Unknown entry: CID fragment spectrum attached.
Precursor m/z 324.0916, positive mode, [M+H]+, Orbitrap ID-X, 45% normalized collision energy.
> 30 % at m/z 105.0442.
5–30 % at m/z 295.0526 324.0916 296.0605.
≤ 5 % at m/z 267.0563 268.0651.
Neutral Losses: C2H4 (ethylene) to 296.0605
Formula: C16H13N5OS
Groups: benzene ring, pyridine
Smiles: CCOc1ccccc1-c1nn2c(-c3ccncc3)nnc2s1
